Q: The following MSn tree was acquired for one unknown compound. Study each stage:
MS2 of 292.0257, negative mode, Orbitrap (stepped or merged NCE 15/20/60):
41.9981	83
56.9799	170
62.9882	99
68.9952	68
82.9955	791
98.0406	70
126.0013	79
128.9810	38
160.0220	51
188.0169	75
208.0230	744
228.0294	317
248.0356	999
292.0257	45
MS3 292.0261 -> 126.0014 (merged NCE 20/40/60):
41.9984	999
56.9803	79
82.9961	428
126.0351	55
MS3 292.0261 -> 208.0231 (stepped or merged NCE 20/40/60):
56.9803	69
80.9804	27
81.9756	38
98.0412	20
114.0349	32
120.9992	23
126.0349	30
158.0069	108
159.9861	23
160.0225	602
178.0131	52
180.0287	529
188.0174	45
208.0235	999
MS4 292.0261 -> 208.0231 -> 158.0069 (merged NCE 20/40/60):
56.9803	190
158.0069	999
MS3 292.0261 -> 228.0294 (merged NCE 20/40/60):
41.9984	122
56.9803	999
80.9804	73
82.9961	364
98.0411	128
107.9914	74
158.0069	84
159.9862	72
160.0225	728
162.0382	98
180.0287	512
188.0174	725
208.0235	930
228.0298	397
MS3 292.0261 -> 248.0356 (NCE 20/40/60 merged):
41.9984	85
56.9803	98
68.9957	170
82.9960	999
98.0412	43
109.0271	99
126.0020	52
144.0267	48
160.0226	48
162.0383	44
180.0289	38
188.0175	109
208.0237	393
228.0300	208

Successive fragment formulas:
C11H9F3NO3S- -(C6H5F3O2)-> C5H4NOS-
C11H9F3NO3S- -(C4H4S)-> C7H5F3NO3-
C11H9F3NO3S- -(CHFO2)-> C10H8F2NOS-
C11H9F3NO3S- -(CO2)-> C10H9F3NOS-
Adduct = [M-H]-
Formula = C11H10F3NO3S
Smiles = O=C(c1cccs1)N1CCC(C(=O)O)(C(F)(F)F)C1
